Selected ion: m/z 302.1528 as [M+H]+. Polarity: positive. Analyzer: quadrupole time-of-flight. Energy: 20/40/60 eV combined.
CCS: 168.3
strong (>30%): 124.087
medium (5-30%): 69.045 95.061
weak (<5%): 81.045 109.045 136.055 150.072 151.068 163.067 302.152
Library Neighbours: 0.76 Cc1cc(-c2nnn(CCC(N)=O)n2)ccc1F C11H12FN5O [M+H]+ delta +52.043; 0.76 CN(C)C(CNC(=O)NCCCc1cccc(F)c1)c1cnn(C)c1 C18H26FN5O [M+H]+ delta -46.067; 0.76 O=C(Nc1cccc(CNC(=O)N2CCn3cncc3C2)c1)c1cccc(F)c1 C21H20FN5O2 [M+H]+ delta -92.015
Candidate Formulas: C14H16FN7 (+1.3 ppm), C9H25ClN5O2P (+6.9 ppm), C9H19N9OS (+7.3 ppm), C10H22ClF2N5O (-8.5 ppm); 29 CHNOPSFCl formulas within 10 ppm
Formula: C14H16FN7
Fragments: 124.087 C6H10N3+, 95.061 C5H7N2+, 69.045 C3H5N2+
Smiles: c1ccn(CCNCc2nnnn2-c2cc(C)ccc2F)n1
